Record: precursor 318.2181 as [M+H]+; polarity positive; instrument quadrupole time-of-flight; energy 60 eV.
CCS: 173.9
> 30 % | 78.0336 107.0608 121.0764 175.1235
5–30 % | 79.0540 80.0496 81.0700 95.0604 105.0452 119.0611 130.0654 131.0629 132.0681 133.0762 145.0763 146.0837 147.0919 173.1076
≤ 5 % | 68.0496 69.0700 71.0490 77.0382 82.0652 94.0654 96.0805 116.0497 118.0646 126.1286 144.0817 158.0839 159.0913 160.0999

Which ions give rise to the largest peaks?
175.1235 C11H15N2+, 121.0764 C7H9N2+, 107.0608 C6H7N2+
Calculated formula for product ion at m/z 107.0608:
C6H7N2+
Formula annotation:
C18H27N3O2
What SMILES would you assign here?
CCN(CC1CCN(c2ccccn2)CC1)C(=O)C1(O)CCC1
